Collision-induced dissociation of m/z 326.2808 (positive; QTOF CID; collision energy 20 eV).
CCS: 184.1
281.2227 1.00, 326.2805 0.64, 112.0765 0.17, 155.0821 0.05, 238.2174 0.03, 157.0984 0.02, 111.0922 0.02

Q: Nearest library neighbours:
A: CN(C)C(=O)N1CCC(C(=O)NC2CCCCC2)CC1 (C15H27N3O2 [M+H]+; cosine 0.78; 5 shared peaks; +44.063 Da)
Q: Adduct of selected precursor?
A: [M+H]+
Q: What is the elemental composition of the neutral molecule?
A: C18H35N3O2
Q: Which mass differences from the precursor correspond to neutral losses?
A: C2H7N (dimethylamine or ethylamine) to 281.2227
Q: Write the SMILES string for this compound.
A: CC(C)CC(NC(=O)C1CCN(C(=O)N(C)C)CC1)C(C)(C)C
Q: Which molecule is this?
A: N1,N1-dimethyl-N4-(2,2,5-trimethylhexan-3-yl)piperidine-1,4-dicarboxamide
